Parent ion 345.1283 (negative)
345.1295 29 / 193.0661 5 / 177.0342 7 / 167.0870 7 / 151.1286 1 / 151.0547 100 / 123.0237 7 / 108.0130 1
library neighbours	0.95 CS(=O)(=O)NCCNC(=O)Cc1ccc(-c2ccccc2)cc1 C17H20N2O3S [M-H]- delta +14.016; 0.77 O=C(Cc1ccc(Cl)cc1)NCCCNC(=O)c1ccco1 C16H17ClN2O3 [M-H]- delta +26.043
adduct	[M-H]-
formula	C18H22N2O3S
fragments	193.0661 C14H9O-; 177.0342 C5H9N2O3S-; 167.0870 C13H11-; 151.0547 C4H11N2O2S-
groups	amide; sulfonamide; benzene ring
smiles	c1ccc(-c2ccc(CC(=O)NCCNS(=O)(=O)CC)cc2)cc1
instrument	Bruker timsTOF Pro 2
collision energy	20 eV
ccs	187.9
